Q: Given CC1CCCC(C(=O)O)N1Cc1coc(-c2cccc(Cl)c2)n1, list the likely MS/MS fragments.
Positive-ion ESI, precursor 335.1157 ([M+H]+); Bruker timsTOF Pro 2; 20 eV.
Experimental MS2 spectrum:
mz | RelativeIntensity | annotation
137.016 | 11 | 
164.027 | 14 | C9H7ClN+
192.022 | 100 | C10H7ClNO+
289.111 | 37 | C16H18ClN2O+
335.116 | 85 | C17H20ClN2O3+
